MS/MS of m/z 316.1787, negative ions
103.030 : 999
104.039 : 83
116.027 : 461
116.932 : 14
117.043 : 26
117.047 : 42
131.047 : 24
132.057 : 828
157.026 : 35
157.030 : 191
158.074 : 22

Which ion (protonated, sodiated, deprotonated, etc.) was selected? [M-H]-. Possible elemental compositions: C11H26F3N5S (-0.4 ppm), C16H23N5O2 (+2.5 ppm), C11H23F4N5O (+6.6 ppm), C11H21F2N9 (-8.9 ppm), C13H24F5N3 (-9.7 ppm); 15 CHNOPSFCl formulas within 10 ppm. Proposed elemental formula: C16H23N5O2. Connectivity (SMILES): CC(C)C(NC(=O)CN(C)c1ccc(C#N)cn1)C(=O)N(C)C. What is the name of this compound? 2-{2-[(5-cyanopyridin-2-yl)(methyl)amino]acetamido}-N,N,3-trimethylbutanamide. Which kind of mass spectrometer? Bruker timsTOF Pro 2. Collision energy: 60 eV. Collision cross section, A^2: 176.9.
